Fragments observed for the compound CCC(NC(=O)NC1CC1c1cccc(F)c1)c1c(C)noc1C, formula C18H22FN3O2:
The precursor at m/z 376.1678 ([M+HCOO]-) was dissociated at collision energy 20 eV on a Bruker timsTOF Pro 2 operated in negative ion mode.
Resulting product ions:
strong (>30%): 330.163 150.072
medium (5-30%): 303.152 376.169
weak (<5%): 193.079 148.057 179.082
Ion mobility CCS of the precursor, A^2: 194.7
